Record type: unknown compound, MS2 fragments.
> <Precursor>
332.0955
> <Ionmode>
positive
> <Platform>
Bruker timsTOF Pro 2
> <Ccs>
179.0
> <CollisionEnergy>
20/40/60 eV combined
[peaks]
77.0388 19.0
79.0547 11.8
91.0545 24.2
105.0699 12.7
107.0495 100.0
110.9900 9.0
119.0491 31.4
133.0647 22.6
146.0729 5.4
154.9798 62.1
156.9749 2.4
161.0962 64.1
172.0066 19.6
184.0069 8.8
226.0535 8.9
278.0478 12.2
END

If [M+H]+ is correct, the neutral compound is 332.0955 - 1.0073 = 331.0882 Da.
Only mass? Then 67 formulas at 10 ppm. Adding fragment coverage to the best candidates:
C17H17NO4S +1.2 ppm, 100%
C12H18ClN5O2S +3.8 ppm, 99%
C11H18N5O3PS +4.3 ppm, 99%
C10H14FN7O3S +5.9 ppm, 99%
Fragment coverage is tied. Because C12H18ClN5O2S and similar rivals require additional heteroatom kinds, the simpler C17H17NO4S is chosen (+1.2 ppm; RDBE 10).
Explained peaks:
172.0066 C6H6NO3S+, loss of C11H12O
161.0962 C11H13O+, loss of C6H5NO3S
154.9798 C6H3O3S+, loss of C11H15NO
133.0647 C9H9O+, loss of C8H9NO3S
119.0491 C8H7O+, loss of C9H11NO3S
107.0495 C7H7O+, loss of C10H11NO3S
105.0699 C8H9+, loss of C9H9NO4S
91.0545 C7H7+, loss of C10H11NO4S; benzyl/tropylium
77.0388 C6H5+, loss of C11H13NO4S; phenyl
Explained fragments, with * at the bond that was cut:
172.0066 *NC(=O)c1ccc(C(=O)O)s1
161.0962 *Cc1ccccc1OC1CCC1
154.9798 *C(=O)c1ccc(C(=O)O)s1
107.0495 *Cc1ccccc1O*
The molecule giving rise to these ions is O=C(O)c1ccc(C(=O)NCc2ccccc2OC2CCC2)s1 (C17H17NO4S).
